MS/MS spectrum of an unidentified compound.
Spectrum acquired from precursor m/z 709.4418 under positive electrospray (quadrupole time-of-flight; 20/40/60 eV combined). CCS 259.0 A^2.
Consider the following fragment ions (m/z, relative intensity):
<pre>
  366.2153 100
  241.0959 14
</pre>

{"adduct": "[2M+Na]+", "formula": "C20H29N3O2", "groups": "amide; urea; benzene ring; pyrrolidine", "smiles": "CN(C)C(=O)c1cccc(CCNC(=O)N2CCCC2C2CCC2)c1", "name": "2-cyclobutyl-N-{2-[3-(dimethylcarbamoyl)phenyl]ethyl}pyrrolidine-1-carboxamide"}
